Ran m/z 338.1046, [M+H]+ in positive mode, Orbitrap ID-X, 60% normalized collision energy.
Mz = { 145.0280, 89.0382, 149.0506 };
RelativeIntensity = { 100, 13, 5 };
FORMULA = C17H12FN5O2
SMILES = O=C(NCc1nnnn1-c1ccc(F)cc1)c1cc2ccccc2o1
